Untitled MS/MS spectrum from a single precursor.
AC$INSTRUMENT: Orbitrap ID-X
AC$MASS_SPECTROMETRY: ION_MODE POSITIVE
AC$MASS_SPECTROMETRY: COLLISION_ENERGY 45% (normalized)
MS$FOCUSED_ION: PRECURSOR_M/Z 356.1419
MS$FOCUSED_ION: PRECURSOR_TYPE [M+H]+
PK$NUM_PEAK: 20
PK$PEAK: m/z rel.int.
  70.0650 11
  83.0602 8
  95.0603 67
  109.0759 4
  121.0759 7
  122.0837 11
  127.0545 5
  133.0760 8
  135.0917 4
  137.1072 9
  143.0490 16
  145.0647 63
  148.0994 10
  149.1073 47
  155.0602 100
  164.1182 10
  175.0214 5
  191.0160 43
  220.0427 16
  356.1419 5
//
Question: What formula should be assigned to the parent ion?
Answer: C19H22N3O2S+
Question: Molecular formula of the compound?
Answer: C19H21N3O2S
Question: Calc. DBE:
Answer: 11
Question: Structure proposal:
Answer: Cn1cc(C2CCCN(S(=O)(=O)c3cccc4ccccc34)C2)cn1
